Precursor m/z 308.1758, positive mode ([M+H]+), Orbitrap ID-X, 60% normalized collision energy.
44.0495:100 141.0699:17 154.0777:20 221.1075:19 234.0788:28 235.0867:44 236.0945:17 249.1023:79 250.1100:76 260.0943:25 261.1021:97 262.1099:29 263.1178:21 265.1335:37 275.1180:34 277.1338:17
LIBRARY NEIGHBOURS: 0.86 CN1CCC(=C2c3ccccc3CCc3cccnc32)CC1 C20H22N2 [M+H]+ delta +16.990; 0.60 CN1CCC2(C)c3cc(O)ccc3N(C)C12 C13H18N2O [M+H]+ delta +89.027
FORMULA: C19H21N3O
CLASS: Organoheterocyclic compounds > Benzazepines
GROUPS: aldehyde; tertiary amine; benzene ring; imidazole
SMILES: CN1CCC(=C2c3ccccc3CCn3c(C=O)cnc32)CC1
NAME: Alcaftadine
